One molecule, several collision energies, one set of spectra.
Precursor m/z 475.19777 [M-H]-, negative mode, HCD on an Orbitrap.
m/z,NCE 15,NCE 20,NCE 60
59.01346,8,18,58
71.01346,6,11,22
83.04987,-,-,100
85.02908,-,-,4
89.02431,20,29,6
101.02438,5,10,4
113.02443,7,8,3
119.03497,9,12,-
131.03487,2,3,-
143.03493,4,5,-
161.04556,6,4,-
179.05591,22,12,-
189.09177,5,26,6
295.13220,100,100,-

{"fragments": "189.09177 C12H13O2-, 179.05591 C6H11O6-, 119.03497 C4H7O4-, 89.02431 C3H5O3-, 83.04987 C5H7O-, 71.01346 C3H3O2-, 59.01346 C2H3O2-", "formula": "C25H32O9", "np_class": "Shikimates and Phenylpropanoids > Diarylheptanoids", "smiles": "C(Cc1ccc(O)cc1)C(CC(=O)CCc1ccc(O)cc1)OC1OC(CO)C(O)C(O)C1O", "name": "1,7-bis(4-hydroxyphenyl)-5-[(2R,3R,4S,5S,6R)-3,4,5-trihydroxy-6-(hydroxymethyl)oxan-2-yl]oxyheptan-3-one"}
